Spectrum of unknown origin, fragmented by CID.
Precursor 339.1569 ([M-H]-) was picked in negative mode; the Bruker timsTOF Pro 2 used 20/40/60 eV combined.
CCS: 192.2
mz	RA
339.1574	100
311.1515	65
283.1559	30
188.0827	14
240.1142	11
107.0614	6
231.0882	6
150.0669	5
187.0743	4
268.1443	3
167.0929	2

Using [M-H]-, the arithmetic 339.1569 + 1.0073 gives 340.1642 Da for M.
How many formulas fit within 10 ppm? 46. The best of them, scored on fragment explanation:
C17H28N2OS2 -0.4 ppm, 75%
C17H20N6O2 -1.8 ppm, 98%
C9H22ClFN10O -2.6 ppm, 94%
Formula C17H20N6O2 matches the most product ion signal (-1.8 ppm, 11 rings plus double bonds).
Subformula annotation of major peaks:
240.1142 C14H14N3O-, loss of C3H5N3O
188.0827 C10H10N3O-, loss of C7H9N3O
150.0669 C7H8N3O-, loss of C10H11N3O
Explained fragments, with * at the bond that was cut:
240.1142 *c1ccc2nc(CN3CCCCC3*)cc(=O)n2c1
188.0827 *N(*)Cc1cc(=O)n2cc(C)ccc2n1
150.0669 *CCCCC(*)c1nc(=O)[nH][nH]1
Result: 5-[1-({7-methyl-4-oxo-4H-pyrido[1,2-a]pyrimidin-2-yl}methyl)piperidin-2-yl]-2,3-dihydro-1H-1,2,4-triazol-3-one | C17H20N6O2 | Cc1ccc2nc(CN3CCCCC3c3nc(=O)[nH][nH]3)cc(=O)n2c1
